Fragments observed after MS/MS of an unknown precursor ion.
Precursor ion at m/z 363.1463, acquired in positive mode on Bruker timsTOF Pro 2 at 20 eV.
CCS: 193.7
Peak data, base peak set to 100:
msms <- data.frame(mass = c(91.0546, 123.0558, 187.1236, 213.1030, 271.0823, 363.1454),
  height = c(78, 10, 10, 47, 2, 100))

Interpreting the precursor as [M+H]+ gives M = 363.1463 - 1.0073, i.e. 362.1390 Da.
Accurate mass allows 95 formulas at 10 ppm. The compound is C20H18N4O3 (+3.1 ppm, 14 rings plus double bonds).
Consistent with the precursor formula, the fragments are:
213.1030 C13H13N2O+, loss of C7H6N2O2
187.1236 C12H15N2+, loss of C8H4N2O3
123.0558 C6H7N2O+, loss of C14H12N2O2
91.0546 C7H7+, loss of C13H12N4O3; benzyl/tropylium
Portions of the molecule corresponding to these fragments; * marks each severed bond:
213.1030 *C(=O)c1cnn(Cc2ccccc2)c1CC
187.1236 *c1cnn(Cc2ccccc2)c1CC
123.0558 *C(=O)c1cnn(*)c1CC
91.0546 *Cc1ccccc1
Identified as CCc1c(C(=O)Nc2ccc3oc(=O)[nH]c3c2)cnn1Cc1ccccc1 (molecular formula C20H18N4O3).
